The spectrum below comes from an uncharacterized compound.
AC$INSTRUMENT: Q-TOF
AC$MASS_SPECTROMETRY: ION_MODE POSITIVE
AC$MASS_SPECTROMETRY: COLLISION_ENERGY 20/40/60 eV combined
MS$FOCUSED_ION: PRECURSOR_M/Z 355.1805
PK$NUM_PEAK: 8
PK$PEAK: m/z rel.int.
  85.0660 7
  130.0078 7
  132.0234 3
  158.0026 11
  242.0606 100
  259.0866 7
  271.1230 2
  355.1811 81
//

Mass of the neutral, [M+H]+ basis: 355.1805 - 1.0073 = 354.1732 Da
Candidates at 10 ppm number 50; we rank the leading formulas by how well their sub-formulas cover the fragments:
C13H27FN4O4S -1.4 ppm, 100%
C16H26N4O3S +1.9 ppm, 100%
C14H31N2O4PS -2.8 ppm, 100%
C15H31ClN2O3S -3.3 ppm, 100%
Fragment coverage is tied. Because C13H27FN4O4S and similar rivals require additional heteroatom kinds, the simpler C16H26N4O3S is chosen (+1.9 ppm; RDBE 6).
Candidate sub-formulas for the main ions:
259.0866 C9H15N4O3S+, loss of C7H12
242.0606 C9H12N3O3S+, loss of C7H15N
158.0026 C4H4N3O2S+, loss of C12H23NO
130.0078 C3H4N3OS+, loss of C13H23NO2
85.0660 C5H9O+, loss of C11H18N4O2S
Final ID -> C1CCOC1Cn1c(SCC(=O)NC2CCCCCC2)n[nH]c1=O | C16H26N4O3S
